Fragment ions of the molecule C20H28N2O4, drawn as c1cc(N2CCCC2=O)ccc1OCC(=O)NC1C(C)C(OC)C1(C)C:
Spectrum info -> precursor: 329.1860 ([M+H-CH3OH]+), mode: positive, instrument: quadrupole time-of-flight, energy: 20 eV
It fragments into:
95.0861;52.9,112.1129;26.8,124.1128;12.6,178.0867;20.6,190.0869;31.1,235.1083;100.0,301.1914;12.9,329.1866;66.4
